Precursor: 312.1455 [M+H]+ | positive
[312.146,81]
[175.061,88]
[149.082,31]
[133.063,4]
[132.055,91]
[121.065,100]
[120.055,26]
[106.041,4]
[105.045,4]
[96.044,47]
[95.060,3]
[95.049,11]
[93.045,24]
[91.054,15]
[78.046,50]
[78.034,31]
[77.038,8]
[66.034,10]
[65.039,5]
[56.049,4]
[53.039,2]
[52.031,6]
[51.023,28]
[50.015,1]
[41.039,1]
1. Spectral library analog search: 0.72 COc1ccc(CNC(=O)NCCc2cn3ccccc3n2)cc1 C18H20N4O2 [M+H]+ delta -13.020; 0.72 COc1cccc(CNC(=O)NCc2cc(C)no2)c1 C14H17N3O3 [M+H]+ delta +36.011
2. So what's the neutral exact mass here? 311.1382
3. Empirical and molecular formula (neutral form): C16H17N5O2
4. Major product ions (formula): 175.061 C8H7N4O+, 149.082 C7H9N4+, 132.055 C7H6N3+, 121.065 C8H9O+, 120.055 C6H6N3+, 95.049 C6H7O+, 91.054 C7H7+, 78.046 C6H6+
5. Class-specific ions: 121.065 = methoxybenzyl; 91.054 = benzyl/tropylium; 77.038 = phenyl
6. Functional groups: methoxy; urea; benzene ring; pyridine
7. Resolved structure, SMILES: c1cc(CNC(=O)NCc2nnc3ccccn23)ccc1OC
8. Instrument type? Orbitrap ID-X, MSn scans merged into one pseudo-MS2
9. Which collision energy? NCE 20/30/40/60 merged
